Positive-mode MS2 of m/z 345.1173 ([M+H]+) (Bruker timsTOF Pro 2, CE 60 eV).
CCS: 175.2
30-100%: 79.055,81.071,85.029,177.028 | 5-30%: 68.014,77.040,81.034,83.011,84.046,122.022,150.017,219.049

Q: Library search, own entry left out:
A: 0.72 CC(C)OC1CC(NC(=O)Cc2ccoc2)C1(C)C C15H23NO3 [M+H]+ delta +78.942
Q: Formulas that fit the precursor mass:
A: C14H15F3N4O3 (+1.2 ppm), C11H19ClF6N2O (+2.9 ppm), C17H22F2OS2 (+5.8 ppm); 82 CHNOPSFCl formulas within 10 ppm
Q: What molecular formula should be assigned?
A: C14H15F3N4O3
Q: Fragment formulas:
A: 219.049 C7H6F3N4O+; 177.028 C6H4F3N2O+; 83.011 C2H2F3+; 81.071 C6H9+
Q: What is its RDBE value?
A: 8
Q: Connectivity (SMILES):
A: FC(F)(F)COc1cnc(-c2noc(CCC3CCCO3)n2)cn1
